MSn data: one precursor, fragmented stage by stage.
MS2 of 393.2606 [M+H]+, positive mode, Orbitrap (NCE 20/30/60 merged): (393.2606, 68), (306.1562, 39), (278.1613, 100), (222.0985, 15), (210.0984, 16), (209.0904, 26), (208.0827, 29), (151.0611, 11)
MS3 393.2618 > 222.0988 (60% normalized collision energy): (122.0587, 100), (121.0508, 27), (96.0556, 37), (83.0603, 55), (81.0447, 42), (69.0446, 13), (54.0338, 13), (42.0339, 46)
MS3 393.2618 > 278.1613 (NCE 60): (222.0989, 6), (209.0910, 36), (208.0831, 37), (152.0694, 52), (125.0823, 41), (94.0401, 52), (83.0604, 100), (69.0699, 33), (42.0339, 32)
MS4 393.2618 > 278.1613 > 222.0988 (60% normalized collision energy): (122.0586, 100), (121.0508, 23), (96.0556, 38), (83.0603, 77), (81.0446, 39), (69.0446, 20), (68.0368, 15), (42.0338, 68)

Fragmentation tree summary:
C19H33N6O3+ -(C10H21NO)-> C9H12N5O2+
C19H33N6O3+ -(C6H13NO)-> C13H20N5O2+ -(C4H8)-> C9H12N5O2+
FORMULA	C19H32N6O3
SMILES	CC(C)CCNC(=O)Cn1c(NCCC(C)C)nc2c1c(=O)n(C)c(=O)n2C
